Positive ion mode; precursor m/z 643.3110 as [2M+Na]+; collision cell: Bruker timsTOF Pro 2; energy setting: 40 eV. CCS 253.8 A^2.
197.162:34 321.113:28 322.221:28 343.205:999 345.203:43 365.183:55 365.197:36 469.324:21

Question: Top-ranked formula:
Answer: C15H20F2N4O
